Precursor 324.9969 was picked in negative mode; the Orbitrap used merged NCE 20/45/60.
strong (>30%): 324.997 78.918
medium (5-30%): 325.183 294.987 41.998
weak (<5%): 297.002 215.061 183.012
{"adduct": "[M-H]-", "neutral_mass": "326.0055", "formula": "C16H11BrN2O", "precursor_ion": "C16H10BrN2O-", "neutral_losses": "CH2O (formaldehyde) to 294.987", "smiles": "O=C1Cc2c([nH]c3ccc(Br)cc23)-c2ccccc2N1", "name": "kenpaullone"}
